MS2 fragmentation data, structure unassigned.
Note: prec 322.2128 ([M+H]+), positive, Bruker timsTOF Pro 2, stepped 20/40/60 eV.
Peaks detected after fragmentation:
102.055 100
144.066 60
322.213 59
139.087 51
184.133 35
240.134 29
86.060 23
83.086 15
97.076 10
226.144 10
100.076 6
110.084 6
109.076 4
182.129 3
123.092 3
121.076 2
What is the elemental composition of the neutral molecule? C17H27N3O3. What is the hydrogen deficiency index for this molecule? 6. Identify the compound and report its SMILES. Cc1n[nH]c(C)c1C1COCCN1C(=O)COC1CCCCC1.
